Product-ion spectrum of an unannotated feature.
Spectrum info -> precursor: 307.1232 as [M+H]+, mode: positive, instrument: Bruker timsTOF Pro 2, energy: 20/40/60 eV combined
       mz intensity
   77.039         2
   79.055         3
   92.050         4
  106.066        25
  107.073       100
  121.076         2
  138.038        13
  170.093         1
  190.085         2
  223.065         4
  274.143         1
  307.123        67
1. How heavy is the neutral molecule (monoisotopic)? 306.1150
2. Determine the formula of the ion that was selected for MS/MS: C14H19N4O2S+
3. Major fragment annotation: 223.065 C9H11N4OS+; 138.038 C7H8NS+; 107.073 C7H9N+; 106.066 C7H8N+; 92.050 C6H6N+
4. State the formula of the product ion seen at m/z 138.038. C7H8NS+
5. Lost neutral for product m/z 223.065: C5H8O
6. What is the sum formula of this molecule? C14H18N4O2S
7. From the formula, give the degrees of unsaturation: 8
8. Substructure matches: thioether; pyridine
9. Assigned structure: Cc1cccnc1CSc1n[nH]c(=O)n1CC1CCCO1
